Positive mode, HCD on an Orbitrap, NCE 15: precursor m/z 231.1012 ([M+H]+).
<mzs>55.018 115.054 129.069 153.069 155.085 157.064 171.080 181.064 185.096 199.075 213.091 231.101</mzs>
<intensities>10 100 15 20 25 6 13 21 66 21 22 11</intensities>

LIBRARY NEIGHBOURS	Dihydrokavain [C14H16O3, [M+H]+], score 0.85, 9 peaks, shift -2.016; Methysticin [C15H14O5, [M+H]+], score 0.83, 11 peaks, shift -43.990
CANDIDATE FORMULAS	C14H14O3 (-1.6 ppm), C5H16FN4O3P (-2.1 ppm), C6H16ClFN4O2 (-2.9 ppm), C8H15N4O2P (+2.9 ppm); 8 CHNOPSFCl formulas within 5 ppm
FORMULA	C14H14O3
NEUTRAL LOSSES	H2O (water) to 213.091; CH4O (methanol) to 199.075; CH2O2 (formic acid (or H2O + CO)) to 185.096
CLASS	Phenylpropanoids and polyketides > Kavalactones
NP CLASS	Shikimates and Phenylpropanoids / Styrylpyrones / Kavalactones and derivatives
GROUPS	lactone, methoxy, benzene ring
NAME	Kawain
SMILES	COC1=CC(=O)OC(C=Cc2ccccc2)C1
REPORTED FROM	Piper methysticum, Piper majusculum, among others
